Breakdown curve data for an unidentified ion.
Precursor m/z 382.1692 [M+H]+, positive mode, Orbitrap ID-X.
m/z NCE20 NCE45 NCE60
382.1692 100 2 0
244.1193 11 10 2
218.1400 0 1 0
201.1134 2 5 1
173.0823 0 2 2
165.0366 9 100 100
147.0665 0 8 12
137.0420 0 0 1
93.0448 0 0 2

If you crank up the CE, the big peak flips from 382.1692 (C20H24N5OS+) to 165.0366 (C9H9OS+).
- What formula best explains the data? C20H23N5OS
- Give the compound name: N-(1-{[1,2,4]TRIAZOLO[4,3-A]PYRIDIN-3-YL}PIPERIDIN-4-YL)-4,5,6,7-TETRAHYDRO-1-BENZOTHIOPHENE-2-CARBOXAMIDE
- SMILES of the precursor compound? O=C(NC1CCN(c2nnc3ccccn23)CC1)c1cc2c(s1)CCCC2
